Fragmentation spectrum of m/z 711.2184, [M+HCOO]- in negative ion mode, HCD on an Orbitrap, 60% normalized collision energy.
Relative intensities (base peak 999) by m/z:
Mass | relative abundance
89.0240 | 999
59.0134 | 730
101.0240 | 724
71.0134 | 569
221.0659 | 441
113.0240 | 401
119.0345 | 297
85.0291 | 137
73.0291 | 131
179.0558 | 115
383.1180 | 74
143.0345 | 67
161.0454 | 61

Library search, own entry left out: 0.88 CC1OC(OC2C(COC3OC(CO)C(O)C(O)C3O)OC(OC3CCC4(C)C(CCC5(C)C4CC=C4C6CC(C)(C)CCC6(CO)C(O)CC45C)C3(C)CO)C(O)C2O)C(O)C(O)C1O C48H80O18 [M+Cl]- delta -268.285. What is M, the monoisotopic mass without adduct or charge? 666.2219. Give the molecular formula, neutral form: C24H42O21. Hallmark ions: 113.0240 = hexuronic-acid or hexose ring fragment; 59.0134 = acetate or sugar cross-ring ion. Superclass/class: Organooxygen compounds / Carbohydrates and carbohydrate conjugates. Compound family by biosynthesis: Carbohydrates; Saccharides. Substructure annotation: alcohol, glycoside. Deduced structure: OCC1OC(OCC2OC(OCC3OC(OCC4OC(O)C(O)C(O)C4O)C(O)C(O)C3O)C(O)C(O)C2O)C(O)C(O)C1O. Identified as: Isomaltotetraose.
